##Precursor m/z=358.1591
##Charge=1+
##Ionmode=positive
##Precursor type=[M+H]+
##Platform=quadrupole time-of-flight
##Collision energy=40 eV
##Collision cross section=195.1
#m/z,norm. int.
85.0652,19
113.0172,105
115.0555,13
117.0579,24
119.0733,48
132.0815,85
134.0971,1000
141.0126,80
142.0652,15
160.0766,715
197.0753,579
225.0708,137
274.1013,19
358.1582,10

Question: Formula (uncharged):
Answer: C19H23N3O2S
Question: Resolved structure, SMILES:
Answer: Cc1cccc2c1CCN2C(=O)Cc1csc(NC(=O)C(C)(C)C)n1
